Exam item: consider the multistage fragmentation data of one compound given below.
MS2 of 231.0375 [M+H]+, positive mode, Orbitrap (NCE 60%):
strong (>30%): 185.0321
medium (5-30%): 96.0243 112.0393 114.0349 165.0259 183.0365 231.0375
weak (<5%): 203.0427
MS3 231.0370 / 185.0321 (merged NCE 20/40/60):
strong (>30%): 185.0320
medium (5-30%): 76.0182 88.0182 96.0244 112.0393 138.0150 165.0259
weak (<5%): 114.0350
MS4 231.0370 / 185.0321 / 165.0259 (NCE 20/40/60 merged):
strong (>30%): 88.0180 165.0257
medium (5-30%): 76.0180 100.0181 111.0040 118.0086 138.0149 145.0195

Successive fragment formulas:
C9H6F3N2O2+, minus CH2O2 gives C8H4F3N2+, minus FH gives C8H3F2N2+
FORMULA: C9H5F3N2O2
SMILES: O=C(O)c1cccn2cc(C(F)(F)F)nc12
